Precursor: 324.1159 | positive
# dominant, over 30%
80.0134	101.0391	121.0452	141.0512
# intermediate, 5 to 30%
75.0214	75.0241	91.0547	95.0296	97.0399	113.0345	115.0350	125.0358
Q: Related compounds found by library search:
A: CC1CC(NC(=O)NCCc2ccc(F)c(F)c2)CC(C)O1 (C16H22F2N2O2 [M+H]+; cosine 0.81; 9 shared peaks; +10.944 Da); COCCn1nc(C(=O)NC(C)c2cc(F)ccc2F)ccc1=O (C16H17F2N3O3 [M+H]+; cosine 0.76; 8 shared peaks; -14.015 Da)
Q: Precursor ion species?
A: [M+H]+
Q: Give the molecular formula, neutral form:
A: C15H15F2N3O3
Q: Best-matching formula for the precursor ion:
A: C15H16F2N3O3+
Q: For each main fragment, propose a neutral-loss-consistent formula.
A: 141.0512 C8H7F2+, 121.0452 C8H6F+, 115.0350 C6H5F2+, 113.0345 C4H5N2O2+, 101.0391 C8H5+
Q: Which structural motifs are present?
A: amide; benzene ring; aryl fluoride
Q: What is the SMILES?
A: c1c(C(C)N(C)C(=O)Cn2[nH]c(=O)ccc2=O)ccc(F)c1F
Q: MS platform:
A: Bruker timsTOF Pro 2
Q: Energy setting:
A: 60 eV
Q: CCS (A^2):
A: 173.2
